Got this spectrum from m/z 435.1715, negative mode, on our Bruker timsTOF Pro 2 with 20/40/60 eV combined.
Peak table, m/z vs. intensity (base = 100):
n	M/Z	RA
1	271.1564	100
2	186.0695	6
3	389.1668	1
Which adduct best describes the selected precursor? [M+HCOO]-. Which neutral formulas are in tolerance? C19H24ClFN6 (-0.5 ppm), C10H28FN8O3PS (+1.6 ppm), C19H26N4O3S (+1.9 ppm), C19H29ClF2N2S (+6.4 ppm); 105 CHNOPSFCl formulas within 10 ppm. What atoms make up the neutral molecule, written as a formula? C19H26N4O3S. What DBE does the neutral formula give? 9. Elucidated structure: Cc1nc2cc(C(=O)N3CCCCC3CN)ccc2n1C1CCS(=O)(=O)C1.
